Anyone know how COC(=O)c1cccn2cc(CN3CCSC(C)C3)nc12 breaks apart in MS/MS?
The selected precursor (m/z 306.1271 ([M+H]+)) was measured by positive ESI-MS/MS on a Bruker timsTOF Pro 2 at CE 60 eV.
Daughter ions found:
Big peaks (over 30%): m/z 189.067 [C10H9N2O2+]; 163.051 [C8H7N2O2+]; 145.040 [C8H5N2O+]; 131.041; 104.050; 103.031; 92.050
Mid-size peaks (5 to 30%): m/z 117.046 [C7H5N2+]
